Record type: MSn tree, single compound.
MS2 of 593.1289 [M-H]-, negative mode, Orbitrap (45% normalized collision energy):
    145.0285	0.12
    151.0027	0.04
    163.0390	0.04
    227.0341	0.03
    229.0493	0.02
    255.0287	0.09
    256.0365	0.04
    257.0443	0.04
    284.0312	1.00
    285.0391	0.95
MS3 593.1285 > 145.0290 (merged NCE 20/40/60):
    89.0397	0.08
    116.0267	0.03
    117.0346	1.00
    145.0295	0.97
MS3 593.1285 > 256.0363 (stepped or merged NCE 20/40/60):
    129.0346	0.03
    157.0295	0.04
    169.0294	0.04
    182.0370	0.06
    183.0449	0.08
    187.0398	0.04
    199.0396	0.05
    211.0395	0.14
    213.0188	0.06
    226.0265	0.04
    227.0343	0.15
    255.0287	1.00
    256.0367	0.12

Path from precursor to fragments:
C30H25O13- -(C21H20O11)-> C9H5O2-
C30H25O13- -(C16H17O8)-> C14H8O5-
{"formula": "C30H26O13", "np_class": "Shikimates and Phenylpropanoids; Flavonoids", "name": "Tiliroside", "smiles": "O=C(C=Cc1ccc(O)cc1)OCC1OC(Oc2c(-c3ccc(O)cc3)oc3cc(O)cc(O)c3c2=O)C(O)C(O)C1O", "reported_from": "Quercus ilex, Phlomoides spectabilis and 44 more"}
